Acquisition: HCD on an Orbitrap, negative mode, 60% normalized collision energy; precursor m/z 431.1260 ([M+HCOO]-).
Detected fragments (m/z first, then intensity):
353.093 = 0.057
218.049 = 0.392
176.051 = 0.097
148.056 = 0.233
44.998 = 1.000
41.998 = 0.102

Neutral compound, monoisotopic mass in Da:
386.1278
Which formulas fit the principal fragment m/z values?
353.093 C19H14FN2O4-, 44.998 CHO2-, 41.998 CNO-
Interpret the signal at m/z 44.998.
CHO2-
Molecular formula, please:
C20H19FN2O5
Contained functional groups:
amide, methoxy, carbamate, benzene ring, aryl fluoride
Structural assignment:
COC(=O)N1CCc2ccc(F)cc2C1C(=O)NCc1ccc2c(c1)OCO2
